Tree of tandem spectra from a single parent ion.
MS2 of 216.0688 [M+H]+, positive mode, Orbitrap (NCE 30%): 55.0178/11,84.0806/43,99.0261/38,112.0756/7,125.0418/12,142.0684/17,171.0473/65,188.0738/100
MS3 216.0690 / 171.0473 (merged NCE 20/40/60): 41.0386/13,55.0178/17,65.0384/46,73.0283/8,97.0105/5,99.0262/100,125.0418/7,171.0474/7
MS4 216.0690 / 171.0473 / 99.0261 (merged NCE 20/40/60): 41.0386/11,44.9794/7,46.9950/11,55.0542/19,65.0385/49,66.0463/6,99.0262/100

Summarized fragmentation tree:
C9H14NO3S+, minus CH3NO gives C8H11O2S+, minus C3H4O2 gives C5H7S+
{"formula": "C9H13NO3S", "smiles": "O=C(O)C1CSC2(CCCC2)C(=O)N1", "name": "(8S)-10-OXO-6-THIA-9-AZASPIRO[4.5]DECANE-8-CARBOXYLIC ACID"}
